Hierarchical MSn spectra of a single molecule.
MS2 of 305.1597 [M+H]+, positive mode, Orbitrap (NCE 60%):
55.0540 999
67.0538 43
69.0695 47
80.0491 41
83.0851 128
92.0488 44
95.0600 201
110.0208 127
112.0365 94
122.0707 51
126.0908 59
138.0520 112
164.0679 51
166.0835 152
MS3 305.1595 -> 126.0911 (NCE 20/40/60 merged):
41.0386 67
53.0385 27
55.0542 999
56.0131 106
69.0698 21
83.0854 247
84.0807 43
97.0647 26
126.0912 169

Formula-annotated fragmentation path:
C15H21N4O3+ -(C8H9N3O2)-> C7H12NO+
Question: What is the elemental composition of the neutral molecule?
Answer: C15H20N4O3
Question: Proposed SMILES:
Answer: CC1CCN(C(=O)C(=O)N2CCc3c(nc[nH]c3=O)C2)CC1
